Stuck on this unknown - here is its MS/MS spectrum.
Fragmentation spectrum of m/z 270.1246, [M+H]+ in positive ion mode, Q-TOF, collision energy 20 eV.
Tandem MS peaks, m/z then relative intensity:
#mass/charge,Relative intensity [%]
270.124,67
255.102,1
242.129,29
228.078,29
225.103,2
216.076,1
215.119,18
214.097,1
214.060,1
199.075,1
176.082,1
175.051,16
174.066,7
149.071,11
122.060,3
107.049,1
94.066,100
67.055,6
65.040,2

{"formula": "C15H15N3O2", "smiles": "COc1cccc(-c2noc(C3(C#N)CCCC3)n2)c1"}
